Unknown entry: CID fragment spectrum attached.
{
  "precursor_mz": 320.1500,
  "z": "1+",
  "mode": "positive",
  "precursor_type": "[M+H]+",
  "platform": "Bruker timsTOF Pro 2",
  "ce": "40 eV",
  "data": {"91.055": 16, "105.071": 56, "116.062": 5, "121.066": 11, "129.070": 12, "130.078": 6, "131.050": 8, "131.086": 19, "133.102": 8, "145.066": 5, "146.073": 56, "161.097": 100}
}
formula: C17H21NO5
groups: carboxylic acid, amide, methoxy, benzene ring, morpholine
smiles: COc1cc(C2(C(=O)N3CCOC(C(=O)O)C3)CC2)ccc1C
